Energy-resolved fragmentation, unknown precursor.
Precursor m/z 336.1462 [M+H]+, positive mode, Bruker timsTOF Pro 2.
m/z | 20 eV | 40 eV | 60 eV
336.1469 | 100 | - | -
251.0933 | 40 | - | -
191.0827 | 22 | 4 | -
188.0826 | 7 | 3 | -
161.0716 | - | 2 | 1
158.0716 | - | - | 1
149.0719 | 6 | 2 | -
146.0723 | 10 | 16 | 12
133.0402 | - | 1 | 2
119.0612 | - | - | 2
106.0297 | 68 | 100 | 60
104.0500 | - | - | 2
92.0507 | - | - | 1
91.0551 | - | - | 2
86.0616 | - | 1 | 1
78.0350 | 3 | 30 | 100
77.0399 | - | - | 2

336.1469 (C18H18N5O2+) dominates at low energy and 78.0350 (C5H4N+) at high energy.
Question: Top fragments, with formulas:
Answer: 191.0827 C10H11N2O2+, 146.0723 C8H8N3+, 106.0297 C6H4NO+, 78.0350 C5H4N+
Question: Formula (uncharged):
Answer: C18H17N5O2
Question: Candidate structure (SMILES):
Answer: O=C(c1cccnc1)N1CCOCC1c1ncnn1-c1ccccc1
Question: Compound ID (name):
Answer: 3-(1-phenyl-1H-1,2,4-triazol-5-yl)-4-(pyridine-3-carbonyl)morpholine
